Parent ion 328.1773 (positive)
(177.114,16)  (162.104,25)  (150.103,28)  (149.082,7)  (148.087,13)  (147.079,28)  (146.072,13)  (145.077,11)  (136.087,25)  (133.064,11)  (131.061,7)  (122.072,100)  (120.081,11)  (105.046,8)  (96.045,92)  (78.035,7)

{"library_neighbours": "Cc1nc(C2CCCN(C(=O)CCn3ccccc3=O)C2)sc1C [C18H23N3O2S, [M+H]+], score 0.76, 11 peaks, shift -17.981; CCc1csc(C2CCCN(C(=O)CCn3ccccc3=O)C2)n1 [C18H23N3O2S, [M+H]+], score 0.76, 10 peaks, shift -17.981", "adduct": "[M+H]+", "neutral_mass": "327.1695", "formula": "C17H21N5O2", "smiles": "CC(Oc1cccnc1)C(=O)N1CCCC(c2ccnc(N)n2)C1", "instrument": "Bruker timsTOF Pro 2", "collision_energy": "60 eV", "ccs": "168.9"}
